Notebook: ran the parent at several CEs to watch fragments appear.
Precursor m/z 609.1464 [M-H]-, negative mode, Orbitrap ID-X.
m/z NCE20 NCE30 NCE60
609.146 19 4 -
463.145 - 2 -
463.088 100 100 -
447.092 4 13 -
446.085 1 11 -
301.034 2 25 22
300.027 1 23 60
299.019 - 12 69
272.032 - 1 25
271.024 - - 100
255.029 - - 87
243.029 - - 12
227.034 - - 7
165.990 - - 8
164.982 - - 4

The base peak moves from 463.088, C21H19O12-, at the lowest energy to 271.024, C14H7O6-, at the highest.
{"fragments": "463.088 C21H19O12-, 447.092 C21H19O11-, 446.085 C21H18O11-, 301.034 C15H9O7-, 300.027 C15H8O7-, 299.019 C15H7O7-, 272.032 C14H8O6-, 271.024 C14H7O6-", "formula": "C27H30O16", "class": "Phenylpropanoids and polyketides / Flavonoids", "smiles": "c1(OC2OC(C)C(O)C(O)C2O)cc(O)c2c(=O)c(OC3OC(CO)C(O)C(O)C3O)c(-c3ccc(O)cc3)oc2c1O", "name": "Sinocrassoside C1", "reported_from": "Sinocrassula indica, Sedum sarmentosum"}
